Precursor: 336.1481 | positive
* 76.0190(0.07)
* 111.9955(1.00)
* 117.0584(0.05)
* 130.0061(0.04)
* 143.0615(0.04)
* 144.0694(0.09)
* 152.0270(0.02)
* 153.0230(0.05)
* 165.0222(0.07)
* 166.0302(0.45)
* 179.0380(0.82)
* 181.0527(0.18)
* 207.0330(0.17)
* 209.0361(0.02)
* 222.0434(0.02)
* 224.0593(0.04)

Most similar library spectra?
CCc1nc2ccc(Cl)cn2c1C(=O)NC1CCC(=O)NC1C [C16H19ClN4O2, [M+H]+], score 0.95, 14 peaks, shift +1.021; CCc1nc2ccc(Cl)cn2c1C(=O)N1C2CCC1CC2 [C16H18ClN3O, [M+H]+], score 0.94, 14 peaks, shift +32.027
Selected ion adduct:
[M+H]+
Proposed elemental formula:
C17H22ClN3O2
Write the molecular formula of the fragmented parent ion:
C17H23ClN3O2+
Assigned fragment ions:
207.0330 C10H8ClN2O+, 181.0527 C9H10ClN2+, 179.0380 C9H8ClN2+, 165.0222 C8H6ClN2+, 153.0230 C7H6ClN2+
Functional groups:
amide; methoxy; pyridine; imidazole; aryl chloride
Annotation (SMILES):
CCc1nc2ccc(Cl)cn2c1C(=O)NC(C)C1(OC)CCC1
Which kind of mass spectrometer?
Bruker timsTOF Pro 2
Collision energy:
60 eV
Collision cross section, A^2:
182.0
